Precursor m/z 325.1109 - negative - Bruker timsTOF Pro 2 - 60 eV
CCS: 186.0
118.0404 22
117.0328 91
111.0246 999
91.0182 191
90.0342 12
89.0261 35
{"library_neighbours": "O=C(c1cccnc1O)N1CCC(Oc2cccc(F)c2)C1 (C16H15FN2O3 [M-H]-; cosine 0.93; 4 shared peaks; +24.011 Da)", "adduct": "[M-H]-", "candidate_formulas": "C17H15FN4O2 (+0.8 ppm), C20H22S2 (+5.8 ppm), C9H16F2N6O5 (+9.7 ppm); 55 CHNOPSFCl formulas within 10 ppm", "formula": "C17H15FN4O2", "fragments": "117.0328 C8H5O-, 91.0182 C6H3O-", "smiles": "O=C(c1cccc2nn[nH]c12)N1CCC(Oc2cccc(F)c2)C1", "name": "7-[3-(3-fluorophenoxy)pyrrolidine-1-carbonyl]-1H-1,2,3-benzotriazole"}
